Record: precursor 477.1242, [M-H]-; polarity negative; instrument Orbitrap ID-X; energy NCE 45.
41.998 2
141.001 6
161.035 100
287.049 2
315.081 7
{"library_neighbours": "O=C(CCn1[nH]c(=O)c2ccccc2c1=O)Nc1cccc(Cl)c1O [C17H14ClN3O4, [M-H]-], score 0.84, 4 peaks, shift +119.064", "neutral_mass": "478.1311", "candidate_formulas": "C24H22N4O5S (+0.8 ppm), C17H32Cl2N2O7S (+1.6 ppm), C18H25Cl2F5N4O (-2.3 ppm); 197 CHNOPSFCl formulas within 5 ppm", "formula": "C24H22N4O5S", "precursor_ion": "C24H21N4O5S-", "groups": "amide; aniline nitrogen; sulfonamide; benzene ring; pyrimidine", "smiles": "Cc1ccc(NC(=O)CCn2c(=O)[nH]c(=O)c3ccccc32)cc1NS(=O)(=O)c1ccccc1"}
